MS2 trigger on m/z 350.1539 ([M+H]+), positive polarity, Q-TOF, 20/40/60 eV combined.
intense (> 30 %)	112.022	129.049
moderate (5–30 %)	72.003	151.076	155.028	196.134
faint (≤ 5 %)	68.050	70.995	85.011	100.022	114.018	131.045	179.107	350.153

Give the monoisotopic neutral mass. 349.1460. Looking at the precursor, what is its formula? C17H24N3O3S+. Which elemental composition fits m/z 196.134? C11H18NO2+. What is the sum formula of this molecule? C17H23N3O3S. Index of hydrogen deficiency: 8. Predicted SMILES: COc1ccc(CCCNC(=O)NCc2nc(C)cs2)cc1OC.
